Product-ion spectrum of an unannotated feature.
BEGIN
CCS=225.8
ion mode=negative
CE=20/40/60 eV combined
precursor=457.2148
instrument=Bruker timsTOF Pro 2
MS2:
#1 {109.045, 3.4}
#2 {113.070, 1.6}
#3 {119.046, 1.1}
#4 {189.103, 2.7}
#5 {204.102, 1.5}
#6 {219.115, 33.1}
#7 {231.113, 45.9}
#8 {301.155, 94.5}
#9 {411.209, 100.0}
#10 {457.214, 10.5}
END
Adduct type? [M+HCOO]-. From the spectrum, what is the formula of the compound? C24H29FN2O3. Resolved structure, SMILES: O=C(NC1CCOC(c2ccccc2)C1)N1CCC(O)(Cc2ccc(F)cc2)CC1.
